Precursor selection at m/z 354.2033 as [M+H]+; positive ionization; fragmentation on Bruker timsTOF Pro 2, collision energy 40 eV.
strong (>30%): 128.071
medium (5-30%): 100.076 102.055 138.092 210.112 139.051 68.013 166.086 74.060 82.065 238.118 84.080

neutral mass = 353.1951
formula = C17H27N3O5
groups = carboxylic acid, amide, tertiary amine, morpholine
smiles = CCC(CC)c1cc(C(=O)N2CCOC(CN(C)CC(=O)O)C2)on1
name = 2-[methyl({4-[3-(pentan-3-yl)-1,2-oxazole-5-carbonyl]morpholin-2-yl}methyl)amino]acetic acid
